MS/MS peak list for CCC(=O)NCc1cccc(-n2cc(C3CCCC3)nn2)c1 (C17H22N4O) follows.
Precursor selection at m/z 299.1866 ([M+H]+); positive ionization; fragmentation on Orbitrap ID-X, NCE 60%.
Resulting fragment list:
79.0538 46 [C6H7+], 90.0460 65 [C7H6+], 91.0539 100 [C7H7+], 95.0487 28, 103.0540 25, 104.0491 32 [C7H6N+], 106.0648 60 [C7H8N+], 116.0491 52 [C8H6N+], 130.0647 65 [C9H8N+], 134.0597 24 [C8H8NO+], 143.0724 27 [C10H9N+], 154.0647 37, 156.0804 57, 157.0880 27, 168.0804 66, 169.0884 64, 170.0964 47, 182.0963 47, 226.1338 29 [C14H16N3+], 227.1416 52
